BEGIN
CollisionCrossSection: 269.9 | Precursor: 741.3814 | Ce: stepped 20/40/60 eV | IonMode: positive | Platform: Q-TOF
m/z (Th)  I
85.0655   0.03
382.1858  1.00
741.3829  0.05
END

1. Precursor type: [2M+Na]+
2. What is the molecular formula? C18H25N5O3
3. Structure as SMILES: COC(C(=O)N1CCCCCC1c1noc(-c2cnn(C)c2)n1)C1CC1
